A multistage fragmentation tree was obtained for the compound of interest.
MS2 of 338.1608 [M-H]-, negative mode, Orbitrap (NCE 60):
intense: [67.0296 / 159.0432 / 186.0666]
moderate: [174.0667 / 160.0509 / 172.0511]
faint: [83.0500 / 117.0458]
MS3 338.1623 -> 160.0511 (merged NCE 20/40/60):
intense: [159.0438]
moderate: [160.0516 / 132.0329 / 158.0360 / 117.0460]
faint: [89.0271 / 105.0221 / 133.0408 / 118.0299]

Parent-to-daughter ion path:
C18H20N5O2- -(C10H14N2O)-> C8H6N3O-
Which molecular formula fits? C18H21N5O2. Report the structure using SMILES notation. COc1cccc2c(NC3CC(Cn4ccnc4)CC3O)ncnc12.
